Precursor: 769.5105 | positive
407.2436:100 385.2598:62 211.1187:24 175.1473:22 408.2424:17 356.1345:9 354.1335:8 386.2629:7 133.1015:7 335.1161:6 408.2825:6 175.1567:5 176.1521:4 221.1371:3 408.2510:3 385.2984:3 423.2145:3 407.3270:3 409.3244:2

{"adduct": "[2M+H]+", "neutral_mass": "384.2525", "formula": "C22H32N4O2", "fragments": "385.2598 C22H33N4O2+; 211.1187 C9H15N4O2+; 175.1473 C13H19+; 133.1015 C10H13+", "rdbe": "9", "smiles": "C(C)Cc1ccc(C(NC(=O)N2CCC(c3nc(C)no3)CC2)C(C)C)cc1", "name": "4-(3-methyl-1,2,4-oxadiazol-5-yl)-N-[2-methyl-1-(4-propylphenyl)propyl]piperidine-1-carboxamide", "instrument": "Bruker timsTOF Pro 2", "collision_energy": "stepped 20/40/60 eV", "ccs": "280.9"}
